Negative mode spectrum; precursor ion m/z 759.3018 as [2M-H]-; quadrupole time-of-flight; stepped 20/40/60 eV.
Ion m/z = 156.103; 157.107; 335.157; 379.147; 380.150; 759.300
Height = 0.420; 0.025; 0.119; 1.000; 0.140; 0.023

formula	C19H22F2N2O4
smiles	O=C(O)CCC1CCCN(C(=O)C2CCN(c3cc(F)cc(F)c3)C2=O)C1
